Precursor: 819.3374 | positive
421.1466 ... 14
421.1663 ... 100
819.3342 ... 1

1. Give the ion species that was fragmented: [2M+Na]+
2. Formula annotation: C21H23FN4O3
3. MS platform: Bruker timsTOF Pro 2
4. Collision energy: 20/40/60 eV combined
5. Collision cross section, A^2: 292.6
